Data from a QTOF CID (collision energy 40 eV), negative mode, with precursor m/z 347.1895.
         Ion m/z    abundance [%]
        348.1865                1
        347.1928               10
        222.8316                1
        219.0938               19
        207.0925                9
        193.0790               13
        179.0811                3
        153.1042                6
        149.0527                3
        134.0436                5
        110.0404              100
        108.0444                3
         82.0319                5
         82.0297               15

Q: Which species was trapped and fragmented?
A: [M-H]-
Q: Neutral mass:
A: 348.1962
Q: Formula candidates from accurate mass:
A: C11H25FN10S (-0.2 ppm), C18H25FN4O2 (+1.8 ppm), C17H30ClFN2O2 (-3.5 ppm); 35 CHNOPSFCl formulas within 10 ppm
Q: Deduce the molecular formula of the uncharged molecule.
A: C18H25FN4O2
Q: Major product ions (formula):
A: 219.0938 C12H12FN2O-, 193.0790 C10H10FN2O-, 134.0436 C8H5FN-, 110.0404 C6H5FN-, 108.0444 C6H6NO-, 82.0297 C4H4NO-
Q: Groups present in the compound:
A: amide; tertiary amine; urea; benzene ring; piperidine; piperazine; aryl fluoride
Q: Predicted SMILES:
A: O=C(CN1CCN(C(=O)N2CCCCC2)CC1)Nc1ccc(F)cc1
